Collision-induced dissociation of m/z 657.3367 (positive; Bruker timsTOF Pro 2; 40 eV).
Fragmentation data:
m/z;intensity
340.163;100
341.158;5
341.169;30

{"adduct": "[2M+Na]+", "neutral_mass": "317.1739", "formula": "C17H23N3O3", "precursor_ion": "C34H46N6NaO6+"}
